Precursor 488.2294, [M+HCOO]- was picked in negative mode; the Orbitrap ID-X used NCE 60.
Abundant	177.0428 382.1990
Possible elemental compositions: C13H31ClF5N9 (+0.2 ppm), C25H33NO6 (+0.9 ppm), C18H36ClF2N5OS (+3.3 ppm); 50 CHNOPSFCl formulas within 5 ppm. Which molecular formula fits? C25H33NO6. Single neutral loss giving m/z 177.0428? C17H27O5. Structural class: Isoindoles. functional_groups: ester; lactam; phenol; alcohol; benzene ring. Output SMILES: CC(=O)OC1CC2(C)C(CCC(C)C23Cc2c(O)cc4c(c2O3)CNC4=O)C(C)(C)C1O. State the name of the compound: Stachyin A.
